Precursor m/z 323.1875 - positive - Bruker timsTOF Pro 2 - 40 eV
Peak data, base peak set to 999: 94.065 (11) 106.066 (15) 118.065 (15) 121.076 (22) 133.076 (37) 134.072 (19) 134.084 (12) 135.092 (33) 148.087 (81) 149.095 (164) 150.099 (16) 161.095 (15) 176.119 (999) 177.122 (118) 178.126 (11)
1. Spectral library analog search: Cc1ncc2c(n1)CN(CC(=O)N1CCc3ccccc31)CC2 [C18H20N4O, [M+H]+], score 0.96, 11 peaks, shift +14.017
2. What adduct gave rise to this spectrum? [M+H]+
3. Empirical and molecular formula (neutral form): C19H22N4O
4. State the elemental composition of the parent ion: C19H23N4O+
5. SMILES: Cc1ncc2c(n1)CN(C(C)C(=O)N1CCc3ccccc31)CC2
